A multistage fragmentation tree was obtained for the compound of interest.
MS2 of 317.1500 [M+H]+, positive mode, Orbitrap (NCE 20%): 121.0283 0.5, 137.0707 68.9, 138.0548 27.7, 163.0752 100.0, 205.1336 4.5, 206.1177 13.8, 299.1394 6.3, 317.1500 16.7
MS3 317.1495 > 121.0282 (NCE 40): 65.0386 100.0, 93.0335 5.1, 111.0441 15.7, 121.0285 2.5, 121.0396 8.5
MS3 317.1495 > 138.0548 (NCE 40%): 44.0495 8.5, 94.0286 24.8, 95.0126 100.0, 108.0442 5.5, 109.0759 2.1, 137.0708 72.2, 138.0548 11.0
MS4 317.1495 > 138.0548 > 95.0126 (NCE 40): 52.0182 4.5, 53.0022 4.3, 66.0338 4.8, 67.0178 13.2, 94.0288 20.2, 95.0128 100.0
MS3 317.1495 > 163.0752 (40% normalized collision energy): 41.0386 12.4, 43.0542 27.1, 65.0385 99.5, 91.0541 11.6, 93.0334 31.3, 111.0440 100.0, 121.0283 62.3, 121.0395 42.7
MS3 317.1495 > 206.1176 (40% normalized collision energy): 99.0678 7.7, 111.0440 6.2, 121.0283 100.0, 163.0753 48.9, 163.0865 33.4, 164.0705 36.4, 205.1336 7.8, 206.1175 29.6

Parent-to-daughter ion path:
C17H21N2O4+ -(C10H16N2O2)-> C7H5O2+
C17H21N2O4+ -(C10H13NO2)-> C7H8NO2+ -(C2H5N)-> C5H3O2+
C17H21N2O4+ -(C7H10N2O2)-> C10H11O2+
C17H21N2O4+ -(C5H5NO2)-> C12H16NO2+
- Formula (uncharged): C17H20N2O4
- Annotated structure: CCCOc1cccc(C(=O)NCCNC(=O)c2ccco2)c1
